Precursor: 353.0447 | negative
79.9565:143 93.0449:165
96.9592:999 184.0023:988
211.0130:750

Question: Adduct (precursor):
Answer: [M+Cl]-
Question: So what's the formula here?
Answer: C15H12F2N4S
Question: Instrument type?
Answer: Orbitrap ID-X
Question: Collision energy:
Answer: NCE 60%
